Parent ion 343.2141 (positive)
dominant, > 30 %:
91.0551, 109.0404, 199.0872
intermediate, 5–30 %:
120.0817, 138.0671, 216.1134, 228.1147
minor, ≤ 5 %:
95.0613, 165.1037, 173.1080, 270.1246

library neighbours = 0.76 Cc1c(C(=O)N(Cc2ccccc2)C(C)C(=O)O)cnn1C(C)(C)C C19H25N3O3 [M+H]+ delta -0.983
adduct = [M+H]+
neutral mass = 342.2056
formula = C19H26N4O2
diagnostic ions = 91.0551 = benzyl/tropylium
smiles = Cc1cc(C(=O)N(CCC(N)=O)Cc2ccccc2)nn1C(C)(C)C
instrument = Bruker timsTOF Pro 2
collision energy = 40 eV
ccs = 184.5
